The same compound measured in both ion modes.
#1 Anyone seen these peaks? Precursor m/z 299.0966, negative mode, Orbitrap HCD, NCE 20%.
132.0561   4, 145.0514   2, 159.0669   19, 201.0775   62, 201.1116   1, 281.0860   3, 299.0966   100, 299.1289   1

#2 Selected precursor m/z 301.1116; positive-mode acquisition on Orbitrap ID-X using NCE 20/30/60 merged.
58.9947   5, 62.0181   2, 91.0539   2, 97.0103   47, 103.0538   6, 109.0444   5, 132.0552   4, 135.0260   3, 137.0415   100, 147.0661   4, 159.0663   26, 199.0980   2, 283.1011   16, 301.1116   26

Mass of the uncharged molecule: 300.1039 from 299.0966 as [M-H]-, 300.1043 from 301.1116 as [M+H]+.
Formula	C15H16N4OS
Fragments	from the [M-H]- precursor, 201.0775 C10H9N4O-, 159.0669 C8H7N4-, 132.0561 C7H6N3-
Smiles	CC(O)(CNc1ncnc2cnccc12)Cc1ccsc1
